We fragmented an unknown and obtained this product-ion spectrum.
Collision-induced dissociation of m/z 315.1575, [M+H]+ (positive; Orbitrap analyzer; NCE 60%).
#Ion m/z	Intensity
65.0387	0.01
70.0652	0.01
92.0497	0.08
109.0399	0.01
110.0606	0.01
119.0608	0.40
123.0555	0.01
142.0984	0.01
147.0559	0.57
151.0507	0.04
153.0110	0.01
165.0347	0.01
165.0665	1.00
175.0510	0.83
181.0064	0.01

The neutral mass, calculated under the [M+H]+ assumption, is 315.1575 - 1.0073 = 314.1502 Da.
For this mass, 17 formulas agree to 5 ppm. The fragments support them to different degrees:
C12H19FN6O3 -0.1 ppm, 71%
C13H23N4O3P -1.8 ppm, 72%
C14H23ClN4O2 -2.3 ppm, 53%
C15H18N6O2 +3.5 ppm, 99%
Highest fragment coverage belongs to C15H18N6O2, which deviates by +3.5 ppm and has RDBE 10.
Assigned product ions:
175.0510 C9H7N2O2+, loss of C6H12N4
147.0559 C8H7N2O+, loss of C7H12N4O
119.0608 C7H7N2+, loss of C8H12N4O2
Which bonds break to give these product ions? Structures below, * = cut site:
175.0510 *C(=O)c1ccc2[nH]c(=O)n(C)c2c1
147.0559 *c1ccc2[nH]c(=O)n(C)c2c1
Conclusion: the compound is CC(C)c1n[nH]c(CNC(=O)c2ccc3[nH]c(=O)n(C)c3c2)n1, formula C15H18N6O2.
